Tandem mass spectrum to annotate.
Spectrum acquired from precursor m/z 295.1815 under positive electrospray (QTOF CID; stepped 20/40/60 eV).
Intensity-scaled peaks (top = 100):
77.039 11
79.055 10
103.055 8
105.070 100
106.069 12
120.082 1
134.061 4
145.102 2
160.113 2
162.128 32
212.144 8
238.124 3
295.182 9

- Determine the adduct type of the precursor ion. [M+H]+
- Proposed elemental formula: C19H22N2O
- Structure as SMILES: C1CC1c1cc[nH]c1C(=O)N(Cc1ccccc1C)C1CC1
